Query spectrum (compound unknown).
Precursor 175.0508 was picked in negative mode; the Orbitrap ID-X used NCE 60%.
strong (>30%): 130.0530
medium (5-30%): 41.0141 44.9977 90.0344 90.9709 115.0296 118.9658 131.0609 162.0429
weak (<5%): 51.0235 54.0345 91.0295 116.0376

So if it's [M-H]-, the molecule itself is 175.0508 + 1.0073 = 176.0581 Da.
Within 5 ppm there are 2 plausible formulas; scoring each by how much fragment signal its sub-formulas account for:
C4H9ClN6 +2.0 ppm, 8%
C9H8N2O2 -2.8 ppm, 92%
The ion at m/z 130.0530 discriminates the candidates: C9H8N2O2 gives C8H6N2-, while C4H9ClN6 offers no subformula.
Top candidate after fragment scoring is C9H8N2O2 at -2.8 ppm with RDBE 7.
What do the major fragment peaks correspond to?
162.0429 C8H6N2O2-, loss of CH
131.0609 C8H7N2-, loss of carbon dioxide (CO2)
130.0530 C8H6N2-, loss of CHO2
115.0296 C7H3N2-, loss of C2H4O2
44.9977 CHO2-, loss of C8H6N2
Fragment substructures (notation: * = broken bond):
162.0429 *c1c(C(=O)O)ccc2cncn12
131.0609 *c1ccc2cncn2c1C
130.0530 *c1ccc2cncn2c1C
115.0296 *c1ccc2cncn2c1*
So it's Cc1c(C(=O)O)ccc2cncn12, which fits C9H8N2O2.
